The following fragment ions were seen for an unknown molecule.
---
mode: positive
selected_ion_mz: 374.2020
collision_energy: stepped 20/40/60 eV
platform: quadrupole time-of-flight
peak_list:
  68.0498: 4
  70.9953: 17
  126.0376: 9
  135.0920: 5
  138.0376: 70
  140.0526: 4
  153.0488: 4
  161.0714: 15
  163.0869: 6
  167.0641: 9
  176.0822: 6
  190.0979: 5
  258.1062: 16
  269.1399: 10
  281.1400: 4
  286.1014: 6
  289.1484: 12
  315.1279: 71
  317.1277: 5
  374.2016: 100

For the [M+H]+ case the neutral comes to 374.2020 - 1.0073 = 373.1947 Da.
The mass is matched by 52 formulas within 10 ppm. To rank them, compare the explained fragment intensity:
C19H27N5OS +2.9 ppm, 97%
C18H31NO5S +6.5 ppm, 69%
C16H28FN5O2S -0.1 ppm, 56%
C17H32N3O2PS -1.5 ppm, 54%
Second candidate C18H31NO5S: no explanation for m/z 161.0714. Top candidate C19H27N5OS: C9H9N2O+.
Formula C19H27N5OS matches the most product ion signal (+2.9 ppm, 9 rings plus double bonds).
With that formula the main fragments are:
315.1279 C16H19N4OS+, loss of C3H9N
289.1484 C15H21N4S+, loss of C4H7NO
258.1062 C14H16N3S+, loss of C5H12N2O
161.0714 C9H9N2O+, loss of C10H19N3S
138.0376 C7H8NS+, loss of C12H20N4O
Taken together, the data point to CC(C)NC(=O)c1cnn2c1CC(CNCc1csc(C3CC3)n1)CC2 (C19H27N5OS).
